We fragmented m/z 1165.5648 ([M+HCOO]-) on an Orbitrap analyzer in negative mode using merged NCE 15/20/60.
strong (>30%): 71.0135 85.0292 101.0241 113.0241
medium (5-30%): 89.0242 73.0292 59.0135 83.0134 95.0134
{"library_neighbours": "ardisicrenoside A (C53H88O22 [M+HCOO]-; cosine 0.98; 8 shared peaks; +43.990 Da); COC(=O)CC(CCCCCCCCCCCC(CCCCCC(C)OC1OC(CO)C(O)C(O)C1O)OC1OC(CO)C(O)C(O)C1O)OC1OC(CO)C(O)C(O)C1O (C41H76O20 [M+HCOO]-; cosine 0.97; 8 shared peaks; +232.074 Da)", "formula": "C54H88O24", "fragments": "113.0241 C5H5O3-, 101.0241 C4H5O3-, 89.0242 C3H5O3-, 85.0292 C4H5O2-, 83.0134 C4H3O2-, 73.0292 C3H5O2-, 71.0135 C3H3O2-, 59.0135 C2H3O2-", "diagnostic_ions": "113.0241 = hexuronic-acid or hexose ring fragment; 59.0135 = acetate or sugar cross-ring ion", "rdbe": "11", "class": "Prenol lipids / Triterpenoids", "groups": "ester, alcohol, glycoside", "smiles": "CC(=O)OC1CC(C)(C)CC2C13C(O)CC1(C)C4(C)CCC5C(C)(C)C(OC6OCC(OC7OC(CO)C(O)C(O)C7OC7OCC(O)C(O)C7O)C(O)C6OC6OC(CO)C(O)C(O)C6O)CCC5(C)C4CCC21OC3O", "reported_from": "Anagallis arvensis"}
